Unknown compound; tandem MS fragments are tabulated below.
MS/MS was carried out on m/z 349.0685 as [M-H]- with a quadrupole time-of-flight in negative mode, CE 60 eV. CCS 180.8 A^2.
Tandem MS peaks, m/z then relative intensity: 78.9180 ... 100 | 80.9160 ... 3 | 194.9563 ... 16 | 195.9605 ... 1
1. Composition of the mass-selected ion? C15H18BrN4O-
2. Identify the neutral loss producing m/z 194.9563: C8H14N2O
3. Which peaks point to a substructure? 78.9180 = bromide
4. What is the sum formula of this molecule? C15H19BrN4O
5. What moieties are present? amide, secondary amine, benzene ring, piperidine, pyrazole, aryl bromide
6. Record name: 5-bromo-N-(3,3-dimethylpiperidin-4-yl)-1H-indazole-3-carboxamide
7. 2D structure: CC1(C)CNCCC1NC(=O)c1n[nH]c2ccc(Br)cc12
